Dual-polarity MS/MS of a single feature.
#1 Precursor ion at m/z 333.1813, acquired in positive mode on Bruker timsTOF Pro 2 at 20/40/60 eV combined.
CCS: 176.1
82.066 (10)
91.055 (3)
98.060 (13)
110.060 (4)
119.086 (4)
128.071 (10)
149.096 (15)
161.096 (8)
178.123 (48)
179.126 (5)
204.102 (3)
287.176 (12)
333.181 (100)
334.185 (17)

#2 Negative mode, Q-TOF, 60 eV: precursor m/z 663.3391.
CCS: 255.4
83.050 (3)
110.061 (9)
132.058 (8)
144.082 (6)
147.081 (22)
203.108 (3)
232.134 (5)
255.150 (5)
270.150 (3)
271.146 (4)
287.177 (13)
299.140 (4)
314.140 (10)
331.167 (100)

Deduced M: 332.1740 from 333.1813 as [M+H]+, 332.1732 from 663.3391 as [2M-H]-.
1. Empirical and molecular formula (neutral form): C18H24N2O4
2. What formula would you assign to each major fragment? from the [2M-H]- precursor, 331.167 C18H23N2O4-, 314.140 C18H20NO4-, 287.177 C17H23N2O2-, 147.081 C10H11O-, 110.061 C6H8NO-
3. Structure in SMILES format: COc1cccc2c1CCN(C(=O)C1CCC(C(=O)O)NC1)CC2
